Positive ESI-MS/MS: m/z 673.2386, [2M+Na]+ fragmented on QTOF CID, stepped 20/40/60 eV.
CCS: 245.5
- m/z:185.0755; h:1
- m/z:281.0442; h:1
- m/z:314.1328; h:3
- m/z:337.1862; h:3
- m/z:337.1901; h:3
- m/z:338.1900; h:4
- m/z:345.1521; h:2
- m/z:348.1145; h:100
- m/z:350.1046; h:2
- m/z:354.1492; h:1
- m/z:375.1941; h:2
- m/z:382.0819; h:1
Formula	C18H19N3OS
Fragments	348.1145 C18H19N3NaOS+
